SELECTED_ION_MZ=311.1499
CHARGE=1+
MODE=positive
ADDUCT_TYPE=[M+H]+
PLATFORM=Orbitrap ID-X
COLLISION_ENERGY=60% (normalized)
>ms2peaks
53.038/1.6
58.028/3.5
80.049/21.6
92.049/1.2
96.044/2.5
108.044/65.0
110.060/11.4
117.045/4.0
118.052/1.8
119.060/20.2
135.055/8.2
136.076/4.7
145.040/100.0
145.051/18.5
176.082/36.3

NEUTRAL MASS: 310.1430
FORMULA: C17H18N4O2
RDBE: 11
NAME: N-[(2-ETHOXYPYRIDIN-3-YL)METHYL]-N-METHYL-1H-1,3-BENZODIAZOLE-5-CARBOXAMIDE
SMILES: CCOc1ncccc1CN(C)C(=O)c1ccc2nc[nH]c2c1
